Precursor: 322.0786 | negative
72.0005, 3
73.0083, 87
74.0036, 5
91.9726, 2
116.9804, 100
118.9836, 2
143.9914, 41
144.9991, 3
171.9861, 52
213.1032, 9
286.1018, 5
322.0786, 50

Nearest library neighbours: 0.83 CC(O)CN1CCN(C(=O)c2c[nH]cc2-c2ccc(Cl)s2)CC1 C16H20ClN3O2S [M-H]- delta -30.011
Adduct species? [M-H]-
neutral_monoisotopic_mass: 323.0859
Identify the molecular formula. C15H18ClN3OS
What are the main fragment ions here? 286.1018 C15H16N3OS-; 171.9861 C9H2NOS-; 143.9914 C8H2NS-; 74.0036 C5N-
Equivalents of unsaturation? 8
Q: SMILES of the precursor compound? CNC1CCCN(C(=O)c2c[nH]cc2-c2ccc(Cl)s2)C1
Instrument: Orbitrap ID-X, MSn scans merged into one pseudo-MS2
Collision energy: NCE 20/40/45/60 merged
